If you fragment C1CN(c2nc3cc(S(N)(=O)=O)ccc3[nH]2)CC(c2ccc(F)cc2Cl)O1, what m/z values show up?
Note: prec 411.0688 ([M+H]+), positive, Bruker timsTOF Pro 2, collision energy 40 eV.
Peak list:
MZ = 132.0681 intensity = 25 / MZ = 143.0070 intensity = 25 / MZ = 158.0716 intensity = 42 / MZ = 159.0797 intensity = 206 / MZ = 198.0330 intensity = 28 / MZ = 212.0365 intensity = 29 / MZ = 239.0606 intensity = 999 / MZ = 313.0783 intensity = 24 / MZ = 331.0675 intensity = 106 / MZ = 366.0352 intensity = 26 / MZ = 367.0440 intensity = 44 / MZ = 393.0579 intensity = 41 / MZ = 411.0698 intensity = 176
Ion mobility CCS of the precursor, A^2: 199.5
